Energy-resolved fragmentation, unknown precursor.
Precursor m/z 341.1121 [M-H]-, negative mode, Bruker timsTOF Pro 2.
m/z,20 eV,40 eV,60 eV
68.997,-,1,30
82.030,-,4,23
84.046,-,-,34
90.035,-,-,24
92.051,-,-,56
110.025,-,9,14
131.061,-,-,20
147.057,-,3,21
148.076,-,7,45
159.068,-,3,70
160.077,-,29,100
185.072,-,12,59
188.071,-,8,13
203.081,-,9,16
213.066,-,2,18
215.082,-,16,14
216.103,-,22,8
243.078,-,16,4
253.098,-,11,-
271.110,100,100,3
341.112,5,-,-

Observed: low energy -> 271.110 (C15H15N2O3-) base peak; high energy -> 160.077 (C10H10NO-) base peak.
Fragments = 271.110 C15H15N2O3-, 253.098 C15H13N2O2-, 243.078 C13H11N2O3-, 216.103 C13H14NO2-, 215.082 C12H11N2O2-, 213.066 C12H9N2O2-, 203.081 C11H11N2O2-, 188.071 C11H10NO2-
Formula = C16H17F3N2O3
Smiles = O=C(Nc1cccc(C(=O)N2CCC(O)(C(F)(F)F)C2)c1)C1CC1
